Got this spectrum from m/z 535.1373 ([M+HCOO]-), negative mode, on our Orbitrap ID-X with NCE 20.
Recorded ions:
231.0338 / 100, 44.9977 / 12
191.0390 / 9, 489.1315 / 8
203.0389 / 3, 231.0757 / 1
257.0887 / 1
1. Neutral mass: 490.1387
2. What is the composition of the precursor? C26H21F2N6O3S-
3. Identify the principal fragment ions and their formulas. 489.1315 C25H19F2N6OS-
4. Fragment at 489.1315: C25H19F2N6OS-
5. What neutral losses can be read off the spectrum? CH2O2 (formic acid from the adduct) to 489.1315
6. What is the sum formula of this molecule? C25H20F2N6OS
7. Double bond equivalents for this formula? 18
8. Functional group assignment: amide, thioether, benzene ring, pyridine, aryl fluoride
9. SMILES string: Cn1c(SCC(=O)N2N=C(c3ccc(F)cc3)CC2c2ccc(F)cc2)nnc1-c1ccncc1
